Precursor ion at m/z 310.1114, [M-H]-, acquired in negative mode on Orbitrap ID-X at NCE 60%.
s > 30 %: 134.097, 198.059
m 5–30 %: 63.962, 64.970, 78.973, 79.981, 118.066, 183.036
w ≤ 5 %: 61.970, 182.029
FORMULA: C15H21NO4S
SMILES: CC(C)c1ccc(S(=O)(=O)NC2CCC(C(=O)O)C2)cc1
NAME: rac-(1R,3S)-3-[4-(propan-2-yl)benzenesulfonamido]cyclopentane-1-carboxylic acid
